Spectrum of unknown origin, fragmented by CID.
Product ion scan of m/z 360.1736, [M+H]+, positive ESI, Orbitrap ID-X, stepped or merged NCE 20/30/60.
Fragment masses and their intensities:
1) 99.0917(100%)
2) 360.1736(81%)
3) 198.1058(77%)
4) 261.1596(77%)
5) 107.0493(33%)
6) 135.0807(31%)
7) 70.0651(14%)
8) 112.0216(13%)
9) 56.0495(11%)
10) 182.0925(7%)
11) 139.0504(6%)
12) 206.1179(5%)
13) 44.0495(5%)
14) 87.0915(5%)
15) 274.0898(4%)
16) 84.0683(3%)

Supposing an [M+H]+ ion, M works out to 360.1736 - 1.0073 = 359.1663 Da.
With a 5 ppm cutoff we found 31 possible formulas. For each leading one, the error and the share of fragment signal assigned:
C19H25N3O2S -1.2 ppm, 100%
C14H26ClN7S +1.2 ppm, 99%
C16H23F2N3O4 +1.8 ppm, 97%
C12H22FN9OS +3.1 ppm, 97%
C16H26FN3O3S -4.4 ppm, 99%
The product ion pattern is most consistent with C19H25N3O2S (mass error -1.2 ppm, RDBE 9).
Which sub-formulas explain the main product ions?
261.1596 C15H21N2O2+, loss of C4H5NS
206.1179 C12H16NO2+, loss of C7H10N2S
198.1058 C9H16N3S+, loss of C10H10O2
135.0807 C9H11O+, loss of C10H15N3OS
112.0216 C5H6NS+, loss of C14H20N2O2
107.0493 C7H7O+, loss of C12H19N3OS; hydroxybenzyl
99.0917 C5H11N2+, loss of C14H15NO2S
70.0651 C4H8N+, loss of C15H18N2O2S
56.0495 C3H6N+, loss of C16H20N2O2S
Assigned: 2-(4-ethoxyphenyl)-1-(4-((4-methylthiazol-2-yl)methyl)piperazin-1-yl)ethanone / C19H25N3O2S / CCOc1ccc(CC(=O)N2CCN(Cc3nc(C)cs3)CC2)cc1
